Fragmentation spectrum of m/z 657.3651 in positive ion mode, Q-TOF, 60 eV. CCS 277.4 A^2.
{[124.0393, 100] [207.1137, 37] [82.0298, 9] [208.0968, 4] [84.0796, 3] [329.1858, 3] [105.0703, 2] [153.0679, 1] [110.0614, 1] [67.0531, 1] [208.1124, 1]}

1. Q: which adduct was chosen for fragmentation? [2M+H]+
2. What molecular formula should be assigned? C19H24N2O3
3. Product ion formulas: 208.0968 C11H14NO3+, 207.1137 C11H15N2O2+, 124.0393 C6H6NO2+, 84.0796 C5H10N+, 82.0298 C4H4NO+
4. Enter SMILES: Cc1ccc(C)c(OC2CCN(C(=O)c3c(C)noc3C)CC2)c1
